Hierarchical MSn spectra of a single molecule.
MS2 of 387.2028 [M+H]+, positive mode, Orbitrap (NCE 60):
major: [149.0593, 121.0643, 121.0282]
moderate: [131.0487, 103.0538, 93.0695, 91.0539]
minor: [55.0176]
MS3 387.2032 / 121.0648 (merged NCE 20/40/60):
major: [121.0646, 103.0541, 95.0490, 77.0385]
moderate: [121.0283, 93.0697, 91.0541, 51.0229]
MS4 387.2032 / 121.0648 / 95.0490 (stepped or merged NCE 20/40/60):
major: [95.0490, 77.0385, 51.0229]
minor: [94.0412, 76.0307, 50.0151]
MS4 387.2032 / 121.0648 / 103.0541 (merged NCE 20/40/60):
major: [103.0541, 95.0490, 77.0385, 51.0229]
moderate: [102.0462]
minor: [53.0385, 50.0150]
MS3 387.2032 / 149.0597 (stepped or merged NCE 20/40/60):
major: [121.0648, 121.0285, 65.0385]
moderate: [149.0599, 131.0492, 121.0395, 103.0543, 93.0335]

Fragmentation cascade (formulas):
C20H27N4O4+, minus C12H18N4O3 gives C8H9O+, minus C2H2 gives C6H7O+
C20H27N4O4+, minus C12H18N4O3 gives C8H9O+, minus H2O gives C8H7+
C20H27N4O4+, minus C11H18N4O2 gives C9H9O2+
Question: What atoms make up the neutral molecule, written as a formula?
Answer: C20H26N4O4
Question: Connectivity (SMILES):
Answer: n1(CCOC)cc(NC(=O)C2CCCN2C(=O)c2ccccc2OCC)cn1
